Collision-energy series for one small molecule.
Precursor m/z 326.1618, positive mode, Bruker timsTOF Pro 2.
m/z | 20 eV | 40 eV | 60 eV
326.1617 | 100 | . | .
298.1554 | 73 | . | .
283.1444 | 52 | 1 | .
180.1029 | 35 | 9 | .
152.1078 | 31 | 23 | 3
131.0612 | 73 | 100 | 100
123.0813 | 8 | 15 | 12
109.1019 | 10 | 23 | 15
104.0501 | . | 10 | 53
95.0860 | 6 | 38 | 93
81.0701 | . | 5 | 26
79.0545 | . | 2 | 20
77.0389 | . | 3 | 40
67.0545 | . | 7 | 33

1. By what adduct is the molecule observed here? [M+H]+
2. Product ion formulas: 180.1029 C10H14NO2+, 152.1078 C9H14NO+, 123.0813 C8H11O+, 109.1019 C8H13+, 104.0501 C7H6N+, 95.0860 C7H11+, 81.0701 C6H9+, 79.0545 C6H7+
3. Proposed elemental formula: C17H19N5O2
4. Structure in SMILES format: O=C1CC2(CCCCC2)C(=O)N1Cc1nnnn1-c1ccccc1
